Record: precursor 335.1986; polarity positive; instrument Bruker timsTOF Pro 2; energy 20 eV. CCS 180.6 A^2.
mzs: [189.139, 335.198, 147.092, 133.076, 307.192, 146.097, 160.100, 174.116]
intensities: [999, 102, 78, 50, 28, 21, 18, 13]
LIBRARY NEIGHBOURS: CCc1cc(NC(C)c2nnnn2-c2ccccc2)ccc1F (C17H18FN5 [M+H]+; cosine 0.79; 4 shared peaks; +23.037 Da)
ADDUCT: [M+H]+
NEUTRAL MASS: 334.1906
FORMULA: C19H22N6
FRAGMENTS: 189.139 C12H17N2+, 147.092 C9H11N2+, 133.076 C8H9N2+
SMILES: n1(-c2ccccc2)nnnc1CN1CC(C)CN(C)c2ccccc21
